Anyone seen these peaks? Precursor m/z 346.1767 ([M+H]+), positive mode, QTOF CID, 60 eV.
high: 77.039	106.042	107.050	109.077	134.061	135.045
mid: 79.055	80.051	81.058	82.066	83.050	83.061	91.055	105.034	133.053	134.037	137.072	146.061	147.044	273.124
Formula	C18H23N3O4
Smiles	c1ccc(C(=O)NCC)c(OCc2nnc(C3CCCOC3)o2)c1C
